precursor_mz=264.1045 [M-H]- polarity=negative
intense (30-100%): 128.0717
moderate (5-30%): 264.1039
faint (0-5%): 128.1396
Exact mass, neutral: 265.1114
Possible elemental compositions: C14H16FNO3 (+1.3 ppm), C12H18F3NS (+2.2 ppm), C17H15NO2 (+5.6 ppm), C12H13F2N5 (-8.0 ppm); 17 CHNOPSFCl formulas within 10 ppm
Composition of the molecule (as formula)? C14H16FNO3
Precursor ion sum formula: C14H15FNO3-
Structure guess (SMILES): O=C(Cc1cccc(F)c1)NC1(C(=O)O)CCCC1
Which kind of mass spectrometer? Bruker timsTOF Pro 2
Collision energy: 20 eV
Collision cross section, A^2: 165.7
